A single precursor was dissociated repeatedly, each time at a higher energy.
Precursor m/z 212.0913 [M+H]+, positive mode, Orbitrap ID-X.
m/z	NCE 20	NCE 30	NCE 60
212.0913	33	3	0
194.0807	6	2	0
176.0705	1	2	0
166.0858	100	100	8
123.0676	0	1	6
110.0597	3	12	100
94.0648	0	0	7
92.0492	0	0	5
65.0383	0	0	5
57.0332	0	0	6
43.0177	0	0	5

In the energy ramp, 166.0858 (C9H12NO2+) starts as the base peak and 110.0597 (C6H8NO+) ends as it.
1. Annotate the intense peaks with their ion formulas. 166.0858 C9H12NO2+; 110.0597 C6H8NO+
2. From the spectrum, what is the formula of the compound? C10H13NO4
3. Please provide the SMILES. Cc1cccc(=O)n1CC(C)(O)C(=O)O
